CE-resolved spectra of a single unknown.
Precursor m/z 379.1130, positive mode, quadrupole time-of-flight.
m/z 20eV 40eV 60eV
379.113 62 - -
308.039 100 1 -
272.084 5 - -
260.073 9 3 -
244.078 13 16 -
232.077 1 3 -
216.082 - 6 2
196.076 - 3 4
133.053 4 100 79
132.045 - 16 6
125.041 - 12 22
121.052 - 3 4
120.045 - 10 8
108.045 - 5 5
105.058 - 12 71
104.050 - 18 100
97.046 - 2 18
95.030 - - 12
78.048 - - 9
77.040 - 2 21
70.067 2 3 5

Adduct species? [M+H]+
Which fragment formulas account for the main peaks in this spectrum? 308.039 C14H11FNO4S+; 244.078 C14H11FNO2+; 125.041 C7H6FO+; 97.046 C6H6F+; 95.030 C6H4F+
Formula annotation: C18H19FN2O4S
Top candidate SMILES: O=C(COc1ccccc1F)Nc1ccc(S(=O)(=O)N2CCCC2)cc1
